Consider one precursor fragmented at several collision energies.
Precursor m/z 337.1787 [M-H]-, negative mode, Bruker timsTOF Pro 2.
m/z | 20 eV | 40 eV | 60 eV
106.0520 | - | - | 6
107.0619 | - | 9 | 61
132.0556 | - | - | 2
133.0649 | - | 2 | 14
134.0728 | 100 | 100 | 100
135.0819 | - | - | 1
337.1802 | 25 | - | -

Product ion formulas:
134.0728 C7H8N3-, 107.0619 C6H7N2-
Give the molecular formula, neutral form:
C18H22N6O
What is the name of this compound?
1-(2-cyclopropylpyrimidin-5-yl)-3-{[6-(pyrrolidin-1-yl)pyridin-3-yl]methyl}urea
Can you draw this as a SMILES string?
C1CC1c1ncc(NC(=O)NCc2ccc(N3CCCC3)nc2)cn1
